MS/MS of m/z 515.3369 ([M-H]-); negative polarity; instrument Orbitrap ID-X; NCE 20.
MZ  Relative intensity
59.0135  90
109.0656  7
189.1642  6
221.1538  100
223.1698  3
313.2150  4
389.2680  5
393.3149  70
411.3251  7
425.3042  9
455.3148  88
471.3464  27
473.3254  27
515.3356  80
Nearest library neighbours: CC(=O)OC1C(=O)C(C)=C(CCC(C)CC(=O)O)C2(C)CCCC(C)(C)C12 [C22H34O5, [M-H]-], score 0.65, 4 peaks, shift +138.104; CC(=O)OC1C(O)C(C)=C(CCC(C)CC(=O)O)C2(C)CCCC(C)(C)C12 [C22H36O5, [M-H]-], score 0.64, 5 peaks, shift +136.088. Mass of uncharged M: 516.3451. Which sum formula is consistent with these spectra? C31H48O6. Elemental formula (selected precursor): C31H47O6-. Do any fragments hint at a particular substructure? 59.0135 = acetate or sugar cross-ring ion. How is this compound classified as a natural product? Terpenoids > Triterpenoids. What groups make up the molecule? carboxylic acid, ester, alcohol, steroid-type tetracycle, prenyl. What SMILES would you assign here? CC(=O)OC1CC2(C)C(CC(O)C3C4(C)CCC(O)C(C)C4CCC32C)C1=C(CCC=C(C)C)C(=O)O. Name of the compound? fusidic acid.
